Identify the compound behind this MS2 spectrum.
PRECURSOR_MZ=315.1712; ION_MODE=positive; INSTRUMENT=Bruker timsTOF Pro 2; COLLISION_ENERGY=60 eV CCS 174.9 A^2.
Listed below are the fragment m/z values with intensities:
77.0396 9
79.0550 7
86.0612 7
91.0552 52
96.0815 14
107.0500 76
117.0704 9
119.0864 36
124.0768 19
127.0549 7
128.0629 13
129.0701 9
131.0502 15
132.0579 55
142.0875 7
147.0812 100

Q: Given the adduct [M+H]+, what is the neutral mass? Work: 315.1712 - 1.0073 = 314.1639 Da.
At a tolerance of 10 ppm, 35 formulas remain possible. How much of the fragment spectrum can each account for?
C11H22N8OS +0.6 ppm, 96%
C18H22N2O3 +2.8 ppm, 98%
C12H23N6O2P +6.1 ppm, 96%
C11H19FN8O2 +7.7 ppm, 98%
C13H20F2N6O -8.7 ppm, 98%
Equal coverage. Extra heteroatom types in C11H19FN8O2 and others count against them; C18H22N2O3 stands (+2.8 ppm, RDBE 9).
Assigned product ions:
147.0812 C10H11O+, loss of C8H12N2O2
132.0579 C9H8O+, loss of C9H15N2O2
131.0502 C9H7O+, loss of C9H16N2O2
124.0768 C7H10NO+, loss of C11H13NO2
119.0864 C9H11+, loss of C9H12N2O3
107.0500 C7H7O+, loss of C11H16N2O2
91.0552 C7H7+, loss of C11H16N2O3; benzyl/tropylium
Conclusion: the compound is O=C(C1CCCc2c(O)cccc21)N1CC(N2CCCC2=O)C1, formula C18H22N2O3.
Similar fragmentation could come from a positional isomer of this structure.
